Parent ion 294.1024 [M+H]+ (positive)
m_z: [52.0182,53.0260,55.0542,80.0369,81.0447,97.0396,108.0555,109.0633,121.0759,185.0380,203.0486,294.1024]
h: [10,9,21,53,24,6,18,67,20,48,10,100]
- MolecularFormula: C12H15N5O2S
- Top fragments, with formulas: 185.0380 C7H9N2O2S+, 109.0633 C5H7N3+, 81.0447 C4H5N2+, 80.0369 C4H4N2+, 55.0542 C4H7+
- From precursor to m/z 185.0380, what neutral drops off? C5H7N3
- 2D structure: c1(S(=O)(=O)N(C)c2cnccn2)cnn(C2CCC2)c1
- Which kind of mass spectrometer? Orbitrap ID-X, MSn scans merged into one pseudo-MS2
- Which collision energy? stepped or merged NCE 20/30/40/45/60
